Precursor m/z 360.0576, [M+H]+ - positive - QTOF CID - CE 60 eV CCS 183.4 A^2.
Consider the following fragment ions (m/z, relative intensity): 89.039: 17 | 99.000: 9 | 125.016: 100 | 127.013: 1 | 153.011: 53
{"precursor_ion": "C17H15ClN3O2S+", "formula": "C17H14ClN3O2S", "smiles": "s1nc(-c2cccc(OC)c2)nc1NC(=O)c1cccc(C)c1Cl"}
